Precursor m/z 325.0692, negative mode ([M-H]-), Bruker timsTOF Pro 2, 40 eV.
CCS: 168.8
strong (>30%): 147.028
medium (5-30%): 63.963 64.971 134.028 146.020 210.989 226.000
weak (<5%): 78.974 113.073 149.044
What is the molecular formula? C14H18N2O3S2. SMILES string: c1(C)sc2ccccc2c1S(=O)(=O)NC(C(N)=O)C(C)C.
